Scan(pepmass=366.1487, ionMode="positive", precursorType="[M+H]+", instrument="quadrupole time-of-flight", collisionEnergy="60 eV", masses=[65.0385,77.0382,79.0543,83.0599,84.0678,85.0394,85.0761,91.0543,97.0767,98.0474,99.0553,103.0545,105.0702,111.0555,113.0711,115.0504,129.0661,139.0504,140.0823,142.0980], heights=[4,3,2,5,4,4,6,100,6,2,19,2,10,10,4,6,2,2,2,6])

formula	C17H23N3O4S
precursor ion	C17H24N3O4S+
fragments	111.0555 C5H7N2O+, 99.0553 C4H7N2O+, 97.0767 C5H9N2+
diagnostic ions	77.0382 = phenyl
name	8-(2-tert-butylbenzenesulfonyl)-octahydro-1H-[1,4]diazino[1,2-a]pyrazine-3,4-dione
smiles	CC(C)(C)c1ccccc1S(=O)(=O)N1CCN2C(=O)C(=O)NCC2C1
